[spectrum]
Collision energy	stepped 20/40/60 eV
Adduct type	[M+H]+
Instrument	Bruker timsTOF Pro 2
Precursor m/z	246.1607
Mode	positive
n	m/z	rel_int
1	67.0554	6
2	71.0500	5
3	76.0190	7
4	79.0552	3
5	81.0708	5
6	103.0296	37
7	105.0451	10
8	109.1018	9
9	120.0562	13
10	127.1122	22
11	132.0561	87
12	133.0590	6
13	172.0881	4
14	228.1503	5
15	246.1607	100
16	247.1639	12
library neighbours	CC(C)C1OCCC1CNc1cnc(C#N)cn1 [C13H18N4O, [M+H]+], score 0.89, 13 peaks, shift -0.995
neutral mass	245.1528
candidate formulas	C11H20FN3O2 (-2.2 ppm), C14H19N3O (+2.5 ppm), C13H24ClNO (-5.0 ppm), C9H19F4N3 (+7.8 ppm); 6 CHNOPSFCl formulas within 10 ppm
formula	C14H19N3O
fragments	132.0561 C7H6N3+; 127.1122 C8H15O+; 120.0562 C6H6N3+; 105.0451 C6H5N2+; 103.0296 C6H3N2+
rdbe	7
smiles	N#Cc1ccc(NCCCC2CCCCO2)nc1
